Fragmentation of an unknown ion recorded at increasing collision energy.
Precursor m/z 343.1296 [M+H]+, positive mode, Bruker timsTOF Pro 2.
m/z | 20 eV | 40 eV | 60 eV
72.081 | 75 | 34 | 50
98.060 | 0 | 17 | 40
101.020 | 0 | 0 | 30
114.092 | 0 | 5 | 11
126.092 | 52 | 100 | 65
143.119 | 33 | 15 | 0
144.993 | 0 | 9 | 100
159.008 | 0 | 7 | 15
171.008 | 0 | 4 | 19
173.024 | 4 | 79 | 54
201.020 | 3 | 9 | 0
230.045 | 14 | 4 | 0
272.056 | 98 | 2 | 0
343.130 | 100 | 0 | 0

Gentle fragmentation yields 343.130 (C16H21F2N2O2S+) as the main ion, while stronger fragmentation makes 144.993 (C6H3F2S+) the main ion.
Which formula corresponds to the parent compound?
C16H20F2N2O2S
Any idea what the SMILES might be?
O=C(CCSc1cc(F)ccc1F)NCCC(=O)N1CCCC1
